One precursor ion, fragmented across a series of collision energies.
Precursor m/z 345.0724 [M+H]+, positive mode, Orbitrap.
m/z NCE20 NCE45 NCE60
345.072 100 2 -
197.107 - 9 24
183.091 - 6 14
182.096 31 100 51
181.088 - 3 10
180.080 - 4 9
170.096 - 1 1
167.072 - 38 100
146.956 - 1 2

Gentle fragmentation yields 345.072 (C17H17N2O2S2+) as the main ion, while stronger fragmentation makes 167.072 (C12H9N+) the main ion.
Fragments	197.107 C13H13N2+; 183.091 C12H11N2+; 182.096 C13H12N+; 181.088 C13H11N+; 167.072 C12H9N+
Formula	C17H16N2O2S2
Name	N-{[2-(3-METHYLPHENYL)PYRIDIN-3-YL]METHYL}THIOPHENE-2-SULFONAMIDE
Smiles	Cc1cccc(-c2ncccc2CNS(=O)(=O)c2cccs2)c1
